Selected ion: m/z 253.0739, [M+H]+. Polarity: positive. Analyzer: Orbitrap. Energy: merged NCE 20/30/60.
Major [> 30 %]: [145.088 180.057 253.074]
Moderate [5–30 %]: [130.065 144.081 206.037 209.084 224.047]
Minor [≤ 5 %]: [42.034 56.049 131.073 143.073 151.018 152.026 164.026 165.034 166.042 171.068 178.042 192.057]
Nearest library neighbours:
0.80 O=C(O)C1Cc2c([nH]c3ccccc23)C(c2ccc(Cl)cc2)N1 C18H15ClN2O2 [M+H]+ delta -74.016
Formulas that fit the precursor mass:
C12H13ClN2O2 (+0.3 ppm), C10H9FN4O3 (+3.0 ppm), C9H14ClFN2O3 (-4.3 ppm); 11 CHNOPSFCl formulas within 5 ppm
Top-ranked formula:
C12H13ClN2O2
Which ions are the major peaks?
224.047 C11H11ClNO2+, 209.084 C11H14ClN2+, 206.037 C11H9ClNO+, 180.057 C10H11ClN+, 166.042 C9H9ClN+, 145.088 C10H11N+, 144.081 C10H10N+, 130.065 C9H8N+
Parent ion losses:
CO2 (carbon dioxide) to 209.084
What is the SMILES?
O=C1Nc2ccc(Cl)cc2C2(CCNCC2)O1
